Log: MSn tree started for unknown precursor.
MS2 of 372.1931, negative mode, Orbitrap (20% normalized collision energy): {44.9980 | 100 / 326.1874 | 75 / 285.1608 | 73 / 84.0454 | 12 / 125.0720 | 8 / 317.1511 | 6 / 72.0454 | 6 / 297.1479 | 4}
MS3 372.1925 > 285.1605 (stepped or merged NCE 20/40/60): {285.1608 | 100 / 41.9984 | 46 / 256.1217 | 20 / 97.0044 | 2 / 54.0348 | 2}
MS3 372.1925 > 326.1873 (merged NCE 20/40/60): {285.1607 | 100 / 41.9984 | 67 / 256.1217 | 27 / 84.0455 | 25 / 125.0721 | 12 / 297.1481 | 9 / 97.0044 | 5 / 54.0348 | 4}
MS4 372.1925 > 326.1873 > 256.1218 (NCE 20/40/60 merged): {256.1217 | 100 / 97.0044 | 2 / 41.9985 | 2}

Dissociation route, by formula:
C20H26N3O4- -(C3H5NO2)-> C17H21N2O2-
C20H26N3O4- -(CH2O2)-> C19H24N3O2- -(C4H8N)-> C15H16N2O2-
The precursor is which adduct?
[M+HCOO]-
Anyone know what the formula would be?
C19H25N3O2
Structure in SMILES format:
CCc1onc(C)c1NC(=O)NCC1CCc2ccccc2CC1
